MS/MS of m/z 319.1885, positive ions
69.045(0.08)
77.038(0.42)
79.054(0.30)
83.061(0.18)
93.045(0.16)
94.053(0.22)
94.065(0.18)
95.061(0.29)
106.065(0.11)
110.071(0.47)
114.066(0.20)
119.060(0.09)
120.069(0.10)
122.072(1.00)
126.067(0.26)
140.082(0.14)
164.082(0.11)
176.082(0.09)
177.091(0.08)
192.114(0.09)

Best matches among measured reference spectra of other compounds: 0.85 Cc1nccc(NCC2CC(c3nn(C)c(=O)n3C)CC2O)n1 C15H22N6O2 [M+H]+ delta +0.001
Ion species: [M+H]+
So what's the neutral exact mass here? 318.1804
What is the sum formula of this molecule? C15H22N6O2
Structure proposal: Cc1cc(NCC2CC(c3nn(C)c(=O)n3C)CC2O)ncn1
Which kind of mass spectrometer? Bruker timsTOF Pro 2
CE: 60 eV
CCS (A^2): 187.1
